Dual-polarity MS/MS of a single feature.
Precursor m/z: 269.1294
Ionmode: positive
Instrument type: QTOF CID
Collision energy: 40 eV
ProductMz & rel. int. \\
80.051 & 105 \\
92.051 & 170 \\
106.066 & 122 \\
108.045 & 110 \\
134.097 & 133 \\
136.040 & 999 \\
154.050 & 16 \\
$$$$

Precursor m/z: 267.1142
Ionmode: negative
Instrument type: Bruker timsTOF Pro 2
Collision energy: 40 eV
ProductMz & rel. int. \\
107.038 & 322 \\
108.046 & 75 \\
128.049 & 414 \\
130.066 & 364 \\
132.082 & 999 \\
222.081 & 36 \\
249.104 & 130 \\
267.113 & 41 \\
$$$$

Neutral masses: 268.1221 from 269.1294 as [M+H]+, 268.1215 from 267.1142 as [M-H]-.
formula	C16H16N2O2
fragments	from the [M-H]- precursor, 249.104 C16H13N2O-; 132.082 C9H10N-; 130.066 C9H8N-; 128.049 C9H6N-; 107.038 C6H5NO-
smiles	Cc1cc(=O)c(C(=O)N2CCCc3ccccc32)c[nH]1
